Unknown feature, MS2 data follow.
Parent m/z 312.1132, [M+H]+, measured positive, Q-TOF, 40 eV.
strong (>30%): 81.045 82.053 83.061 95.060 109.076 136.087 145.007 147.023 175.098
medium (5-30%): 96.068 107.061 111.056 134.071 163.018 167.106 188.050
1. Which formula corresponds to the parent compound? C12H17N5O3S
2. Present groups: sulfonamide, morpholine, imidazole, pyrazole
3. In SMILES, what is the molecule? c1(C2CN(S(=O)(=O)c3cn(C)cn3)CCO2)cnn(C)c1
